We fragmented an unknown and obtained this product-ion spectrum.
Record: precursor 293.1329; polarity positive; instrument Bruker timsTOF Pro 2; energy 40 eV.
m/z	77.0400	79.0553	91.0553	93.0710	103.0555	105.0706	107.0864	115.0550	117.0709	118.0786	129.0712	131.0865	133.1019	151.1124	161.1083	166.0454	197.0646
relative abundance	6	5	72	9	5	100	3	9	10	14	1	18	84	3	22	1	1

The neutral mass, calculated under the [M+H]+ assumption, is 293.1329 - 1.0073 = 292.1256 Da.
Elemental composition C15H20N2O2S (+3.7 ppm, RDBE 7), picked from 30 formulas within 10 ppm.
Key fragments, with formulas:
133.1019 C10H13+, loss of C5H8N2O2S
131.0865 C10H11+, loss of C5H10N2O2S
118.0786 C9H10+, loss of C6H11N2O2S
117.0709 C9H9+, loss of C6H12N2O2S
115.0550 C9H7+, loss of C6H14N2O2S
Bond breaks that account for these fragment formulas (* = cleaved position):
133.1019 *c1ccc(C(C)(C)C)cc1
131.0865 *c1ccc(C(C)(C)C)cc1
Spectrum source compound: c1(C(C)(C)C)ccc(S(=O)(=O)n2ccnc2CC)cc1, C15H20N2O2S.
